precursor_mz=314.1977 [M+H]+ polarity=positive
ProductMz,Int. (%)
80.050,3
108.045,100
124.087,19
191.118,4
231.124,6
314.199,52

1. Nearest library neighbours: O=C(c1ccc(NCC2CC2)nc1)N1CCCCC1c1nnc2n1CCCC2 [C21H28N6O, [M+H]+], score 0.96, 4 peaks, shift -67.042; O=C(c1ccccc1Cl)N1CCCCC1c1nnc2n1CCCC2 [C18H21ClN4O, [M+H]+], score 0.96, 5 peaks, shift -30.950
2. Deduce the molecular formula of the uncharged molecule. C17H23N5O
3. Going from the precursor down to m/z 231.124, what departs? C5H9N
4. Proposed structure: Cn1ccc(C(=O)N2CCCCC2c2nnc3n2CCCC3)c1
5. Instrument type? Bruker timsTOF Pro 2
6. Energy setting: stepped 20/40/60 eV
7. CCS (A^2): 177.6
